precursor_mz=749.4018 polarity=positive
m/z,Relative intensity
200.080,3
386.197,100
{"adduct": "[2M+Na]+", "formula": "C21H25N5O", "name": "N-[cyclopropyl(1-methyl-1H-imidazol-2-yl)methyl]-1H,2H,3H,4H,5H-[1,4]diazepino[1,2-a]indole-2-carboxamide", "smiles": "c1cccc2c1cc1n2CCCN(C(=O)NC(c2nccn2C)C2CC2)C1", "instrument": "Bruker timsTOF Pro 2", "collision_energy": "40 eV", "ccs": "268.4"}
